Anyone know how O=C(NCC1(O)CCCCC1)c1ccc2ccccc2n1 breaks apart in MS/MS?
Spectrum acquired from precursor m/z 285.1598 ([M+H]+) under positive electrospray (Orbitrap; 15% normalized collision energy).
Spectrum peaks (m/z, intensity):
95.0855	7
173.0710	81
174.0550	4
267.1493	100
285.1600	10
